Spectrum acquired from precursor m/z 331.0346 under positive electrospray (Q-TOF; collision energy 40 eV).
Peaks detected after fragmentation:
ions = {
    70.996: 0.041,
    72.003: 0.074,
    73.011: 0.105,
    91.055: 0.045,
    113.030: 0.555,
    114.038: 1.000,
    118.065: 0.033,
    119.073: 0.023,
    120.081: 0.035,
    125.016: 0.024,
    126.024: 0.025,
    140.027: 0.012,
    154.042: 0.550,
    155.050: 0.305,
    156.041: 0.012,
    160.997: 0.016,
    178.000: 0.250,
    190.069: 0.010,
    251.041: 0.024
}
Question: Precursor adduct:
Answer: [M+H]+
Question: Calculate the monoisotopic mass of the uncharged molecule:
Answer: 330.0263
Question: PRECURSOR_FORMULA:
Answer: C13H16ClN2O2S2+
Question: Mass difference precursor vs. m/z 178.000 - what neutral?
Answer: C8H8ClN
Question: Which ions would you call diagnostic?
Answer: 125.016 = chlorobenzyl
Question: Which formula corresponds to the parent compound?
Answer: C13H15ClN2O2S2
Question: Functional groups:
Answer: aniline nitrogen; sulfonamide; benzene ring; thiazole; aryl chloride
Question: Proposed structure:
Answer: Cc1nc(C)c(S(=O)(=O)N(C)c2ccc(C)c(Cl)c2)s1
Question: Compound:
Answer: N-(3-chloro-4-methylphenyl)-N,2,4-trimethyl-1,3-thiazole-5-sulfonamide
